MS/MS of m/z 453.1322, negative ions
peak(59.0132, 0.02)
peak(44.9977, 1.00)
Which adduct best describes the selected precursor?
[M+HCOO]-
Elemental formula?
C21H25ClO6
IHD?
9
Tentative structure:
c1c(C2OC(CO)C(O)C(O)C2O)ccc(Cl)c1Cc1ccc(OCC)cc1
What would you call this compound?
Dapagliflozin
Instrument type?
Orbitrap ID-X
CE:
60% (normalized)
